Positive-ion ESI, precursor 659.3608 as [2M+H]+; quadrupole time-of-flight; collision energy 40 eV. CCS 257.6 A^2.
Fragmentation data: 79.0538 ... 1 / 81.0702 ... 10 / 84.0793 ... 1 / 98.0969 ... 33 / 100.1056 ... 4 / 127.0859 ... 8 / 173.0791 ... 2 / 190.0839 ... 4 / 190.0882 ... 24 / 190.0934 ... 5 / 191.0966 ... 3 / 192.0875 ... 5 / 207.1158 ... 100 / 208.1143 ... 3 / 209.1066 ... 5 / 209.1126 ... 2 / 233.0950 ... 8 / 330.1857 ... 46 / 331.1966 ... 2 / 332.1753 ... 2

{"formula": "C15H27N3O3S", "name": "3-(4-methylpent-1-yn-3-yl)-1-[1-(propane-2-sulfonyl)piperidin-4-yl]urea", "smiles": "C#CC(NC(=O)NC1CCN(S(=O)(=O)C(C)C)CC1)C(C)C"}
